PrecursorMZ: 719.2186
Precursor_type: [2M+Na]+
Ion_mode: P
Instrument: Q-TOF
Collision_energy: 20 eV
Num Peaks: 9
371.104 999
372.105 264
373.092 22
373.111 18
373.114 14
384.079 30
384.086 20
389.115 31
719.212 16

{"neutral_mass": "348.1144", "formula": "C17H20N2O4S", "fragments": "371.104 C17H20N2NaO4S+"}
